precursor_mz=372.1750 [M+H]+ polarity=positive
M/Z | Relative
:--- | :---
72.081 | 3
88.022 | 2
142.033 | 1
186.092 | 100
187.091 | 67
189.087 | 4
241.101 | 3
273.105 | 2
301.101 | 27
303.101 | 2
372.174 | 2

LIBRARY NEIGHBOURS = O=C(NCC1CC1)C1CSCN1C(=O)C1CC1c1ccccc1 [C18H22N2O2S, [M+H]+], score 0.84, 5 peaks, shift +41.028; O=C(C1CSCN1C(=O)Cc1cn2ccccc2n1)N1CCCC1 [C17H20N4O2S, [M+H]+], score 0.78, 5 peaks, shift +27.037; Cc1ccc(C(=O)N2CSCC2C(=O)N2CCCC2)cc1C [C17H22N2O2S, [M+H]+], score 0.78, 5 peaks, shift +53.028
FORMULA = C20H25N3O2S
PRECURSOR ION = C20H26N3O2S+
FRAGMENTS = 301.101 C16H17N2O2S+; 241.101 C11H17N2O2S+; 187.091 C8H15N2OS+; 186.092 C12H12NO+
SMILES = O=C(C1CSCN1C(=O)CCCc1c[nH]c2ccccc12)N1CCCC1
INSTRUMENT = Bruker timsTOF Pro 2
COLLISION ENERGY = 20 eV
CCS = 181.0
